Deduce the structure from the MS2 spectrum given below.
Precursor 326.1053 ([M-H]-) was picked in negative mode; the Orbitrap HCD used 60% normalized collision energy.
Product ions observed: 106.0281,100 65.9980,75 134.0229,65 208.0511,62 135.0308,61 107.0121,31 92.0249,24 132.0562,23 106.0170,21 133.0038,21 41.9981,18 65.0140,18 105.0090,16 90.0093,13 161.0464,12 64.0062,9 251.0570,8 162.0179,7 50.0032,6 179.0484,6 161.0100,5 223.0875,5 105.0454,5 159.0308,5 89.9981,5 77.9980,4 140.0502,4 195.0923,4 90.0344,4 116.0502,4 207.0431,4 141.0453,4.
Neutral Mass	327.1132
Precursor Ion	C16H13FN5O2-
Fragments	135.0308 C5H3N4O-, 134.0229 C5H2N4O-, 106.0281 C4H2N4-
Diagnostic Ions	41.9981 = cyanate
Formula	C16H14FN5O2
Rdbe	12
Groups	amide; benzene ring; pyrazole; pyrimidine; aryl fluoride
Smiles	O=C(c1[nH]nc2c(=O)[nH]cnc12)N(Cc1ccccc1F)C1CC1
